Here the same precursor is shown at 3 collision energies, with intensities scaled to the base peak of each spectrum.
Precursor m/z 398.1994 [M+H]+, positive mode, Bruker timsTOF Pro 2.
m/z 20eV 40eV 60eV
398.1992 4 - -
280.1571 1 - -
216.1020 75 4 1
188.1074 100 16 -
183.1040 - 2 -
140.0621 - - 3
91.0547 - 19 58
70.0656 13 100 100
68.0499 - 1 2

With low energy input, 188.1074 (C12H14NO+) is the prominent product ion; with high energy input, 70.0656 (C4H8N+) is.
fragments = 216.1020 C13H14NO2+, 188.1074 C12H14NO+, 91.0547 C7H7+, 70.0656 C4H8N+
formula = C21H24FN5O2
smiles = O=C(C1CCCN1C(=O)Cc1ccccc1)N1CCN(c2ncc(F)cn2)CC1
